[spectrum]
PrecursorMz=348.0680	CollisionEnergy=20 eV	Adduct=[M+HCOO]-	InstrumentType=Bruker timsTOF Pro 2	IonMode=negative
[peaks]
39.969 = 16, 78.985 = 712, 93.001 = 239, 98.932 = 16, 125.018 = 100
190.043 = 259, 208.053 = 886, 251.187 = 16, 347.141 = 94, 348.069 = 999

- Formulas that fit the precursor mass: C11H12ClF2N5O (-0.2 ppm), C13H18ClNO3S (+0.7 ppm), C11H17N3O3S2 (-4.4 ppm); 52 CHNOPSFCl formulas within 10 ppm
- Identify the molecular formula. C13H18ClNO3S
- Substructure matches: sulfone, alcohol, secondary amine, benzene ring, aryl chloride
- Translate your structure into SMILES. c1cc(CC(C)NC2CS(=O)(=O)CC2O)ccc1Cl
